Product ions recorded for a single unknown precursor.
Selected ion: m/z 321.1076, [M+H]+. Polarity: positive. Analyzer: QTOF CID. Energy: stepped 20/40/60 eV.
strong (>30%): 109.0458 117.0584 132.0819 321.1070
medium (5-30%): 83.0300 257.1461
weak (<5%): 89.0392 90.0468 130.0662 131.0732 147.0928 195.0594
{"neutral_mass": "320.0995", "formula": "C16H17FN2O2S", "groups": "sulfonamide; benzene ring; pyridine; aryl fluoride", "smiles": "O=S(=O)(Cc1cccc(F)c1)NCC1(c2ccccn2)CC1"}
